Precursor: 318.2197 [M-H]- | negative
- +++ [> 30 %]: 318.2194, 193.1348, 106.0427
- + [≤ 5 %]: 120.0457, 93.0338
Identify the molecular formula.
C18H29N3O2
Major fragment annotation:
193.1348 C11H17N2O-, 120.0457 C7H6NO-
Give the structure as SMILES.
CN(C)CCN(Cc1cccc(O)c1)C(=O)NCC1CCCC1
Instrument:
Bruker timsTOF Pro 2
Collision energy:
20/40/60 eV combined
Collision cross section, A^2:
185.7
